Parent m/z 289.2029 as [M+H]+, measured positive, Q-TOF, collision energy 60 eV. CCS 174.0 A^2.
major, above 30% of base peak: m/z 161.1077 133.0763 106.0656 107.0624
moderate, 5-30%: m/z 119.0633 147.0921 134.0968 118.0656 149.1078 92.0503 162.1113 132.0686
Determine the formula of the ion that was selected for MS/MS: C16H25N4O+. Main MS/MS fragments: 161.1077 C10H13N2+; 147.0921 C9H11N2+; 133.0763 C8H9N2+; 107.0624 C6H7N2+; 106.0656 C7H8N+. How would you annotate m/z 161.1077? C10H13N2+. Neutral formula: C16H24N4O. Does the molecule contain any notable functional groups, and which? lactam; tertiary amine; aniline nitrogen; pyridine; pyrrolidine. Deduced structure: C1C(=O)NCCN(Cc2ccc(N3CCCC3)nc2)C1C.
